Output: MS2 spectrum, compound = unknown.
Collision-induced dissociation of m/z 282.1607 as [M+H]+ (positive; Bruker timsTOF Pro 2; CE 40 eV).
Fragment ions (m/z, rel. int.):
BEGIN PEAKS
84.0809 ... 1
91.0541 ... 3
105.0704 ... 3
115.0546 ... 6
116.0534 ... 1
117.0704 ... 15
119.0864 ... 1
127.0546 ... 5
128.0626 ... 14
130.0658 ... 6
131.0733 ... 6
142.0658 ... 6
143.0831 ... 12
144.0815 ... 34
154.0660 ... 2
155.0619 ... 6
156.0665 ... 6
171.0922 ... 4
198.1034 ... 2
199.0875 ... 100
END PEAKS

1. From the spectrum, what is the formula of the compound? C17H19N3O
2. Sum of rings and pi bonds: 10
3. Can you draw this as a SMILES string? Cc1ccc(-c2cc(C(=O)N3CC4(CC4)C3)n[nH]2)c(C)c1
